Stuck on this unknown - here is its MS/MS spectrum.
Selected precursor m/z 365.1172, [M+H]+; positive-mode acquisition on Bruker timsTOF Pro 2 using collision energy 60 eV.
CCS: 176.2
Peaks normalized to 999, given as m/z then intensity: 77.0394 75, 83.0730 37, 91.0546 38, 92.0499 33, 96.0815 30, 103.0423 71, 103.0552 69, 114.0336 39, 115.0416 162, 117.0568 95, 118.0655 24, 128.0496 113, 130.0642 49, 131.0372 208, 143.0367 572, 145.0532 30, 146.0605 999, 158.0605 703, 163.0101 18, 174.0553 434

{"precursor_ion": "C17H21N2O5S+", "fragments": "158.0605 C10H8NO+, 146.0605 C9H8NO+, 128.0496 C9H6N+, 115.0416 C8H5N+, 77.0394 C6H5+", "diagnostic_ions": "77.0394 = phenyl", "formula": "C17H20N2O5S", "rdbe": "9", "groups": "carboxylic acid, methoxy, sulfonamide, benzene ring, pyridine, piperidine", "smiles": "COc1ccc(S(=O)(=O)N2CCCC(CC(=O)O)C2)c2ncccc12", "name": "2-{1-[(5-methoxyquinolin-8-yl)sulfonyl]piperidin-3-yl}acetic acid"}
